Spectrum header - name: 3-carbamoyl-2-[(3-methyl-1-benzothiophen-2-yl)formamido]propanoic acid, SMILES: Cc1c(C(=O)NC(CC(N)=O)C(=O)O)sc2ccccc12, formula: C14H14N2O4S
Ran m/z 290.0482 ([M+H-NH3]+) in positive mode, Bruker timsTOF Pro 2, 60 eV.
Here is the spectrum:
(68.9810 3); (103.0544 36); (115.0523 4); (115.0565 10); (121.0132 3); (147.0273 100) <C9H7S+>; (175.0184 5); (175.0245 8)
CCS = 161.6
